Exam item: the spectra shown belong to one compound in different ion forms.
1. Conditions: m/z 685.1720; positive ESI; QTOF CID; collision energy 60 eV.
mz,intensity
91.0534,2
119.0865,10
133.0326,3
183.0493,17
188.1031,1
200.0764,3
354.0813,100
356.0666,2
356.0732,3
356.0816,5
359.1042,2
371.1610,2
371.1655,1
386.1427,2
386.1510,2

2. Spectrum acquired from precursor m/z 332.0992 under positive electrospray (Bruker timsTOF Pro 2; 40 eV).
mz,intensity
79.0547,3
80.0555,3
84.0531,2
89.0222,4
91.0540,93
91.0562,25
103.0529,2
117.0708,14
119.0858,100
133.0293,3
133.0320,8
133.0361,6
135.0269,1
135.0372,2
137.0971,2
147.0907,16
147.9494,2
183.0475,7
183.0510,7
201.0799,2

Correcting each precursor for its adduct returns 331.0914 from 685.1720 as [2M+Na]+; 331.0919 from 332.0992 as [M+H]+.
1. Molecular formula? C14H21NO4S2
2. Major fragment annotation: from the [M+H]+ precursor, 133.0320 C5H9O2S+, 119.0858 C9H11+, 117.0708 C9H9+, 91.0562 C4H11S+, 91.0540 C7H7+
3. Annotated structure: c1cc(S(=O)(=O)NC2(C)CCS(=O)(=O)C2)ccc1CCC
4. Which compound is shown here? N-(3-methyl-1,1-dioxo-1lambda6-thiolan-3-yl)-4-propylbenzene-1-sulfonamide
